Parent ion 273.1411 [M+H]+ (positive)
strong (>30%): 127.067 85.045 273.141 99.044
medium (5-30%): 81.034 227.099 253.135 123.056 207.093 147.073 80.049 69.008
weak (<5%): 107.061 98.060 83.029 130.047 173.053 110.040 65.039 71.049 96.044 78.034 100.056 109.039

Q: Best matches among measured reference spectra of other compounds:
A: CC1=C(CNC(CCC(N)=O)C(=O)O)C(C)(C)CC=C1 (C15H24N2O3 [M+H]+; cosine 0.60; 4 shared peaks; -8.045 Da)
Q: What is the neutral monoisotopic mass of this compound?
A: 272.1336
Q: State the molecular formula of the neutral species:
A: C13H18F2N2O2
Q: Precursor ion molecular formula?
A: C13H19F2N2O2+
Q: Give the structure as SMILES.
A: CCOC1CC(c2nc(C3CCC(F)(F)C3)no2)C1
Q: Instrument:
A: Bruker timsTOF Pro 2
Q: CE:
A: 20/40/60 eV combined
Q: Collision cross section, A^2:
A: 154.6
